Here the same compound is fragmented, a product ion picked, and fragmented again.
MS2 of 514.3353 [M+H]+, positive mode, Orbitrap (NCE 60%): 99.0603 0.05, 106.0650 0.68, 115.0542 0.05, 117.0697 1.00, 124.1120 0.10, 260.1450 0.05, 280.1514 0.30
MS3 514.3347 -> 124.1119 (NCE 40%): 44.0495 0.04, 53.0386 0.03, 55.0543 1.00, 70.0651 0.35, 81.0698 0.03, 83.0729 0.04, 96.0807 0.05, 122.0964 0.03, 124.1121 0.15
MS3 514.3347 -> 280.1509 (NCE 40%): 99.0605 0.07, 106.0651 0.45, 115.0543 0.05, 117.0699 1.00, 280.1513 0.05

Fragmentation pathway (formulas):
C29H42F2N5O+ -(C21H28F2N4O)-> C8H14N+
C29H42F2N5O+ -(C13H22N4)-> C16H20F2NO+
Elemental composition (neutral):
C29H41F2N5O
Structural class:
Alkaloids and derivatives / Tropane alkaloids
What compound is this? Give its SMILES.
Cc1nnc(C(C)C)n1C1CC2CCC(C1)N2CCC(NC(=O)C1CCC(F)(F)CC1)c1ccccc1
Library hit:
Maraviroc
